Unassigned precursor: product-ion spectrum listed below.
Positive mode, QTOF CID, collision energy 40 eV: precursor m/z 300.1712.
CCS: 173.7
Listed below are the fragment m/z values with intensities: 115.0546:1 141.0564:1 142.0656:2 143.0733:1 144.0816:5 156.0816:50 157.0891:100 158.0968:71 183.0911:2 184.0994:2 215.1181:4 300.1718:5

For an [M+H]+ ion, the uncharged species has mass 300.1712 - 1.0073 = 299.1639 Da.
For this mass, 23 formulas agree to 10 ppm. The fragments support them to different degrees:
C17H21N3O2 +1.8 ppm, 100%
C10H18FN9O +7.0 ppm, 99%
C15H20F3N3 +10.0 ppm, 75%
Parsimony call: C17H21N3O2 (+1.8 ppm, RDBE 9) beats C10H18FN9O, which covers the fragments equally but needs more heteroatom kinds.
Fragment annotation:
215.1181 C13H15N2O+, loss of C4H7NO
158.0968 C11H12N+, loss of C6H10N2O2
157.0891 C11H11N+, loss of C6H11N2O2
156.0816 C11H10N+, loss of C6H12N2O2
144.0816 C10H10N+, loss of C7H12N2O2
Annotation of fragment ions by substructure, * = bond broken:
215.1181 *OCCN(*)Cc1ccc2nc(C)ccc2c1
158.0968 *Cc1ccc2nc(C)ccc2c1
157.0891 *Cc1ccc2nc(C)ccc2c1
156.0816 *Cc1ccc2nc(C)ccc2c1
Correct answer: Cc1ccc2cc(CN3CCOC(C)C3C(N)=O)ccc2n1 with formula C17H21N3O2
Alternative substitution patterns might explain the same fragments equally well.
